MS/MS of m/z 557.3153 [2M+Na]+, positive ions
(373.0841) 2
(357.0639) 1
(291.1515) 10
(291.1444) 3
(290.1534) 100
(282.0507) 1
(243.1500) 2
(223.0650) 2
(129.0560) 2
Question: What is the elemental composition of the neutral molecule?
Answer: C15H22FNO2
Question: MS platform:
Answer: Bruker timsTOF Pro 2
Question: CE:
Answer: 20/40/60 eV combined
